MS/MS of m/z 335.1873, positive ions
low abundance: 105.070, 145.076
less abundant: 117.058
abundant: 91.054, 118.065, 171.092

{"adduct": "[M+H]+", "neutral_mass": "334.1794", "formula": "C20H22N4O", "fragments": "171.092 C11H11N2+, 118.065 C8H8N+, 105.070 C8H9+, 91.054 C7H7+", "rdbe": "12", "smiles": "CC(NC(=O)NCCc1ccccc1)c1nc(-c2ccccc2)c[nH]1", "instrument": "Bruker timsTOF Pro 2", "collision_energy": "60 eV", "ccs": "180.6"}
